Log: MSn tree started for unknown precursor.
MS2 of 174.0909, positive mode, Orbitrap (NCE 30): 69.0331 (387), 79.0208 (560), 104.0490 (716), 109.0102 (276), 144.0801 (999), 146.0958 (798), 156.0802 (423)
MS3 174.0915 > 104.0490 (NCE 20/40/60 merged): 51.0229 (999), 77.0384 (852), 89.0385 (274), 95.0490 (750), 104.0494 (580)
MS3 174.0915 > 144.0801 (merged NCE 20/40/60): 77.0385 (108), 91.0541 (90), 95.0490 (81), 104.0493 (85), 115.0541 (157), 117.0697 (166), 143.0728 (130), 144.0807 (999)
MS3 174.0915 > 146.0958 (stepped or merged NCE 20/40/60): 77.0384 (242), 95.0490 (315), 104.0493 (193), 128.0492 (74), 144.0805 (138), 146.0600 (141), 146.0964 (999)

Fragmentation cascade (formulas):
C11H12NO+ -(C4H6O)-> C7H6N+
C11H12NO+ -(CH2O)-> C10H10N+
C11H12NO+ -(CO)-> C10H12N+
Adduct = [M+H-H2O]+
Formula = C11H13NO2
Smiles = c1cccc(N2CCC(C(=O)O)C2)c1
